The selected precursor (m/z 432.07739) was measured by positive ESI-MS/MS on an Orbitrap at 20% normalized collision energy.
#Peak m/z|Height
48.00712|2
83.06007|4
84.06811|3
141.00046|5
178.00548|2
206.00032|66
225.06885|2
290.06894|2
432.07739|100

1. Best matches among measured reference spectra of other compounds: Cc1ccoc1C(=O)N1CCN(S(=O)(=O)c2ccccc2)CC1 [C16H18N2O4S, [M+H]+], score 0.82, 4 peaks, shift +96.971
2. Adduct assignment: [M+H]+
3. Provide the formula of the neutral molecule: C20H18ClN3O4S
4. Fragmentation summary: 206.00032 C10H5ClNO2+; 141.00046 C6H5O2S+; 83.06007 C4H7N2+
5. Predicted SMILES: O=C(c1cc(=O)[nH]c2ccc(Cl)cc12)N1CCN(S(=O)(=O)c2ccccc2)CC1
